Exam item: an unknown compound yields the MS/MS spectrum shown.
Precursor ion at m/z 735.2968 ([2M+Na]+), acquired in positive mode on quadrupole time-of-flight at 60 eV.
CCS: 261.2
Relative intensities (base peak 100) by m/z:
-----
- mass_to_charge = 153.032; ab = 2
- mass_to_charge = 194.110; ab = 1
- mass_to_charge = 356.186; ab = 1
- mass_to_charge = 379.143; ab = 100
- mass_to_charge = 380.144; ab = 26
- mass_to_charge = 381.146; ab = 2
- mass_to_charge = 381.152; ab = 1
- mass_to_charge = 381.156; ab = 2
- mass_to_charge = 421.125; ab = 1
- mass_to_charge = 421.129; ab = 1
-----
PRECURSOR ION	C40H42F2N4NaO6+
FORMULA	C20H21FN2O3
GROUPS	amide, methoxy, benzene ring, piperidine, aryl fluoride
SMILES	COc1ccc(C(=O)N2CCCC(C(=O)Nc3ccccc3)C2)cc1F
NAME	1-(3-fluoro-4-methoxybenzoyl)-N-phenylpiperidine-3-carboxamide
